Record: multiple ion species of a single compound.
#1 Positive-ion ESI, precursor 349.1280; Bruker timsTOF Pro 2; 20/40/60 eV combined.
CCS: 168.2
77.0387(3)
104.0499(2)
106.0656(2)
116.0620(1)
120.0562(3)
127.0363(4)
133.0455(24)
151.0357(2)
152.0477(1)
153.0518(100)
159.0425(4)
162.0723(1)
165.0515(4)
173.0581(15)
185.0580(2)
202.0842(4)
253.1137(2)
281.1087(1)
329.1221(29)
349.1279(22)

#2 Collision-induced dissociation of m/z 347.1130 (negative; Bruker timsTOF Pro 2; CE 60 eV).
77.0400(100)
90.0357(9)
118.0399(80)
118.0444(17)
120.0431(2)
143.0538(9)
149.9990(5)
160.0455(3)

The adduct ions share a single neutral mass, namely 348.1207 from 349.1280 as [M+H]+, 348.1203 from 347.1130 as [M-H]-.
formula: C17H15F3N4O
fragments: from the [M+H]+ precursor, 329.1221 C17H15F2N4O+; 202.0842 C10H11F3N+; 173.0581 C9H8F3+; 159.0425 C8H6F3+; 77.0387 C6H5+
smiles: O=C(Cn1nnc2ccccc21)NCCc1ccc(C(F)(F)F)cc1
